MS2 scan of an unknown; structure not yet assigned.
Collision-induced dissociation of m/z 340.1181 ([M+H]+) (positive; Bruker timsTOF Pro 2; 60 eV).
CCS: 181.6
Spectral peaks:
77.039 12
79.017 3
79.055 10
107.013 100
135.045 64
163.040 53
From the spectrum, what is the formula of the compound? C19H17NO5
Deduced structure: O=C(OCC(=O)N1CCc2ccccc21)c1ccc2c(c1)OCCO2
